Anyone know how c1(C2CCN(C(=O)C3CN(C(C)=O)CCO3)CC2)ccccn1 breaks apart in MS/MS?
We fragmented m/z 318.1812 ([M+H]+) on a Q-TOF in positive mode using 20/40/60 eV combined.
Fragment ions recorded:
Abundant [> 30 %] at m/z 318.1822 [C17H24N3O3+], 86.0606 [C4H8NO+].
Less abundant [5–30 %] at m/z 146.0968 [C10H12N+], 163.1233 [C10H15N2+], 276.1714 [C15H22N3O2+], 161.1079 [C10H13N2+].
Low abundance [≤ 5 %] at m/z 117.0577 [C8H7N+], 128.0710 [C6H10NO2+], 118.0649 [C8H8N+], 131.0730 [C9H9N+], 175.1233 [C11H15N2+], 290.1872 [C16H24N3O2+].
CCS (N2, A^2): 168.4
